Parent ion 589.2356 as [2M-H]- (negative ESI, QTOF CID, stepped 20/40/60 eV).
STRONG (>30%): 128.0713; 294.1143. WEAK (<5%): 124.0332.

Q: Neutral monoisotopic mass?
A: 295.1220
Q: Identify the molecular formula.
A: C15H18FNO4
Q: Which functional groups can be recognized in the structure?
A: carboxylic acid; amide; methoxy; benzene ring; pyrrolidine; aryl fluoride
Q: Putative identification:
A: 1-[2-(3-fluoro-4-methoxyphenyl)acetyl]-3-methylpyrrolidine-3-carboxylic acid
Q: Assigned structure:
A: COc1ccc(CC(=O)N2CCC(C)(C(=O)O)C2)cc1F
